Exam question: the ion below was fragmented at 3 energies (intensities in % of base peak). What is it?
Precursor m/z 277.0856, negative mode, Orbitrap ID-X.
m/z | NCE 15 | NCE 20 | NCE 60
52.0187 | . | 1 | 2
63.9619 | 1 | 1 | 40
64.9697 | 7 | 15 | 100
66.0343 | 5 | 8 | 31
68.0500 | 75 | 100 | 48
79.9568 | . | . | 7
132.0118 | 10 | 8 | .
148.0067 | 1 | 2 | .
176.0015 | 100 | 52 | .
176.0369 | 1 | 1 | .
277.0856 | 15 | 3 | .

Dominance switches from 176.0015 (C5H6NO4S-) to 64.9697 (HO2S-) across the collision energy range.
Adduct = [M-H]-
Formula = C10H18N2O5S
Smiles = C=CCC(NS(=O)(=O)N1CCOC(C)C1)C(=O)O
